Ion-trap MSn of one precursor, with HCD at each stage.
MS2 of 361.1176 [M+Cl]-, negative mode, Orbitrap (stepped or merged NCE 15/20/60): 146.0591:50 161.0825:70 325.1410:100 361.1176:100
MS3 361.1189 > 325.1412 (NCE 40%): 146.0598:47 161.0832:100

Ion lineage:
C16H18ClN6O2- -(ClH)-> C16H17N6O2-
FORMULA	C16H18N6O2
SMILES	COc1ncccc1CNC(=O)Nc1cnc2c(c1)c(C)nn2C
